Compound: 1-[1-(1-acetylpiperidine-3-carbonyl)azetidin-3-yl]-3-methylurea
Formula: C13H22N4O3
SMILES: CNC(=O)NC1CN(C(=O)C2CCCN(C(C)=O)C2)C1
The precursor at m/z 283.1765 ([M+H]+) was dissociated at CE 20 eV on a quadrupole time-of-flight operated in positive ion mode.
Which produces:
m/e	112.076	113.071	126.092	130.098	131.082	154.087	171.114	208.145	209.129	223.156	226.156	241.167	252.135	265.166	283.178
RelativeIntensity	10	6	3	6	13	13	3	9	3	4	33	11	9	3	100
